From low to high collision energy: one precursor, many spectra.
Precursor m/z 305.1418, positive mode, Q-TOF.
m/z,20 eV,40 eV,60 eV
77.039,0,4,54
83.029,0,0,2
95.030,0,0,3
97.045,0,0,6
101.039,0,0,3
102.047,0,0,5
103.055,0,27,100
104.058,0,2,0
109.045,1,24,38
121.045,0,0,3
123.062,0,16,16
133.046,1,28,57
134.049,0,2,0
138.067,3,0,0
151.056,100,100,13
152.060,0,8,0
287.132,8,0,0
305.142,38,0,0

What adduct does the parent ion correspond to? [M+H]+. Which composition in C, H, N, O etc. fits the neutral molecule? C15H17FN4O2. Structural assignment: CCc1ccc(F)cc1C(=O)NC1CCOC1c1ncn[nH]1.
